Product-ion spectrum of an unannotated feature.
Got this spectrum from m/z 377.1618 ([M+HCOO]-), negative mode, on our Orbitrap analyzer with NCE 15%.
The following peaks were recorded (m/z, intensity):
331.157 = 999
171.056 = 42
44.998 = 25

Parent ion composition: C21H21N4O3-
Which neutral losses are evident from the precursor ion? CH2O2 (formic acid from the adduct) to 331.157
MolecularFormula: C20H20N4O
Groups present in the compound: amide, nitrile, benzene ring, pyrazole
Top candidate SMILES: CC(c1cccc(C#N)c1)N(C)C(=O)CCc1[nH]nc2ccccc12
